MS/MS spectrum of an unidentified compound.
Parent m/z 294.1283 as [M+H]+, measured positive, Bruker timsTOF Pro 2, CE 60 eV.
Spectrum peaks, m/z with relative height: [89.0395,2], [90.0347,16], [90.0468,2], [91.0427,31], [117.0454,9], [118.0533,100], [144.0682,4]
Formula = C14H19N3O2S
Smiles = n1(C(C)C)ncc2cc(S(=O)(=O)NC3(C)CC3)ccc21
